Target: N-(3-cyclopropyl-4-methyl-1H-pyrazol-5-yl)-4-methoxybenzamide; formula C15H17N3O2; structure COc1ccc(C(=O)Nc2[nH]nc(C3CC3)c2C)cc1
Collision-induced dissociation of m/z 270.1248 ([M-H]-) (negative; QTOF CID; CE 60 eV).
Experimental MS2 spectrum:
abundant at m/z 92.0266 [C4H2N3-]; 118.0300 [C7H4NO-]; 162.0669 [C8H8N3O-].
less abundant at m/z 93.0347 [C6H5O-]; 135.0794.
low abundance at m/z 134.0717 [C7H8N3-]; 144.0465.
CCS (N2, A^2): 170.2
